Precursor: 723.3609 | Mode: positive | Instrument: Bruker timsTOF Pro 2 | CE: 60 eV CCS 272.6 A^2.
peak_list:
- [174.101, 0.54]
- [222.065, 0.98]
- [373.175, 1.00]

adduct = [2M+Na]+
formula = C19H22N6O
fragments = 373.175 C19H22N6NaO+; 222.065 C11H9N3NaO+; 174.101 C8H13N3Na+
smiles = Cc1cc(NC(=O)N2CCC(c3ccn[nH]3)CC2)nn1-c1ccccc1
